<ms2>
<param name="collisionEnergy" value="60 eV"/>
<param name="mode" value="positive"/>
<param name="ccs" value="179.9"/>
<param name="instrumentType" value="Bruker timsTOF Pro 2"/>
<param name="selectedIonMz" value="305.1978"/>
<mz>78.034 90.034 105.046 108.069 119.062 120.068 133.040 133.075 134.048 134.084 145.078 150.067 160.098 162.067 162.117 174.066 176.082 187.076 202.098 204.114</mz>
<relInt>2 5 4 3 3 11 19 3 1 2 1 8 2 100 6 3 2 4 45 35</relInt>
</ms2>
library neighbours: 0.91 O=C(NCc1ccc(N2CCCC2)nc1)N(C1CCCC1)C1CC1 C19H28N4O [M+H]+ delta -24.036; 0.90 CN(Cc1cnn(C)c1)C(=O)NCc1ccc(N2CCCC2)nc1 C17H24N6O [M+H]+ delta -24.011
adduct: [M+H]+
neutral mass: 304.1899
formula: C16H24N4O2
fragments: 204.114 C11H14N3O+, 202.098 C11H12N3O+, 162.117 C10H14N2+, 162.067 C8H8N3O+, 150.067 C7H8N3O+, 133.040 C7H5N2O+, 120.068 C7H8N2+, 90.034 C6H4N+
rdbe: 7
smiles: O=C(NCc1ccnc(N2CCCC2)c1)N1CCC(O)CC1
name: 4-hydroxy-N-{[2-(pyrrolidin-1-yl)pyridin-4-yl]methyl}piperidine-1-carboxamide
